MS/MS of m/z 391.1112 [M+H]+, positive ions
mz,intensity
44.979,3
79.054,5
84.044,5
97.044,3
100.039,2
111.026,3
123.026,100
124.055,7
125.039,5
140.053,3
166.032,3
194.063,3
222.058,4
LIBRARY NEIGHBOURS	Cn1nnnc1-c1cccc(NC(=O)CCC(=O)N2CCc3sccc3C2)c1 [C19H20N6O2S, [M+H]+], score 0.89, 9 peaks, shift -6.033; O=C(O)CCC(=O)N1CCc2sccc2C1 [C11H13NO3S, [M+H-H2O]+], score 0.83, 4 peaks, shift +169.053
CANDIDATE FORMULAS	C14H14N8O6 (+0.8 ppm), C25H14F4 (+1.9 ppm), C18H22F3O2PS (+2.3 ppm), C19H19FN2O4S (-2.6 ppm), C23H19O4P (+4.7 ppm); 86 CHNOPSFCl formulas within 5 ppm
FORMULA	C19H19FN2O4S
FRAGMENTS	124.055 C7H7FN+, 123.026 C7H7S+, 84.044 C4H6NO+
SMILES	O=C(CCC(=O)N1CCc2sccc2C1)NC(C(=O)O)c1ccccc1F
INSTRUMENT	Orbitrap ID-X
COLLISION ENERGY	NCE 60
